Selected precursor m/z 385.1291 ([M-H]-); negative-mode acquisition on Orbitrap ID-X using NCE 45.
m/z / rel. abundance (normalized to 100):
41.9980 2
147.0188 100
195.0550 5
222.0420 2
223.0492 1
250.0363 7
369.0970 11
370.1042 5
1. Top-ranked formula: C22H18N4O3
2. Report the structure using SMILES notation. CN(C)c1ccc(NC(=O)c2cccc(N3C(=O)c4cccnc4C3=O)c2)cc1
3. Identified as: N-[4-(dimethylamino)phenyl]-3-(5,7-dioxo-5,7-dihydro-6H-pyrrolo[3,4-b]pyridin-6-yl)benzamide
